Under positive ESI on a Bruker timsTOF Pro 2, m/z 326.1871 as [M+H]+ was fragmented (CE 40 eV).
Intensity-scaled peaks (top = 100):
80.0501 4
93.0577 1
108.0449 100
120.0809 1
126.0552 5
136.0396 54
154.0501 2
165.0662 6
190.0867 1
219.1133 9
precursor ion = C19H24N3O2+
formula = C19H23N3O2
rdbe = 10
smiles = c1ccc(N(C)C2CCN(C(=O)c3cc(C)cc(O)n3)CC2)cc1
